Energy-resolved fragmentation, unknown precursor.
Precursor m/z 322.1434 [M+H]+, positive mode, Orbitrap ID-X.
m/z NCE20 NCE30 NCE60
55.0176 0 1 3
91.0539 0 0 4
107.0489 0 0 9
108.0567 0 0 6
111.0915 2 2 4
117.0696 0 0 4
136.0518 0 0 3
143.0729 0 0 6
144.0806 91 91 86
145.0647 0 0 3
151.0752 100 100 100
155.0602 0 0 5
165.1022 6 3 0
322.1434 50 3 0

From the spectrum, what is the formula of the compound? C20H19NO3. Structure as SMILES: COc1ccc(CC(=O)Nc2cccc3ccccc23)cc1OC.
